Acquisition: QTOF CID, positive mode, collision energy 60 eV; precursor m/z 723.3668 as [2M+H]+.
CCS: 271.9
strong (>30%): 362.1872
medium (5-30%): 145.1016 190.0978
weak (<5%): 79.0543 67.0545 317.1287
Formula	C22H23N3O2
Rdbe	13
Name	N,N-dimethyl-3-(5-{pentacyclo[5.4.0.0^{2,6}.0^{3,10}.0^{5,9}]undecan-8-yl}-1,2,4-oxadiazol-3-yl)benzamide
Smiles	CN(C)C(=O)c1cccc(-c2noc(C3C4C5CC6C7C5CC4C7C63)n2)c1
